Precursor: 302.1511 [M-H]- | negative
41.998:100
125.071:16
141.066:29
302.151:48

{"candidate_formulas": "C16H21N3O3 (+0.3 ppm), C14H23F2N3S (+1.0 ppm), C11H24F3N3OS (-2.8 ppm), C13H22FN3O4 (-3.5 ppm); 11 CHNOPSFCl formulas within 5 ppm", "formula": "C16H21N3O3", "diagnostic_ions": "41.998 = cyanate", "smiles": "CCCCC(=O)Nc1nonc1-c1ccc(OCC)c(C)c1", "name": "N-[4-(4-ethoxy-3-methylphenyl)-1,2,5-oxadiazol-3-yl]pentanamide", "instrument": "Orbitrap ID-X", "collision_energy": "20% (normalized)"}
